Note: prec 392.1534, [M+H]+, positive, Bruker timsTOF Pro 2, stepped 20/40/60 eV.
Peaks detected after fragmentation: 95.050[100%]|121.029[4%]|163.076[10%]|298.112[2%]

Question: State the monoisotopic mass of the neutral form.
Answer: 391.1453
Question: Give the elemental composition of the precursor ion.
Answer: C20H26NO5S+
Question: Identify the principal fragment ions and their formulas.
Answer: 163.076 C10H11O2+; 121.029 C7H5O2+; 95.050 C6H7O+
Question: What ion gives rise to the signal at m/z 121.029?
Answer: C7H5O2+
Question: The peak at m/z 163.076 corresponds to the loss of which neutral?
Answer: C10H15NO3S
Question: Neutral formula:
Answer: C20H25NO5S
Question: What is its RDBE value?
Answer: 9
Question: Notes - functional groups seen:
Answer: amide, sulfone, benzene ring, furan
Question: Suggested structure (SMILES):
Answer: CCCOc1ccc(C(=O)N(Cc2ccc(C)o2)C2CCS(=O)(=O)C2)cc1
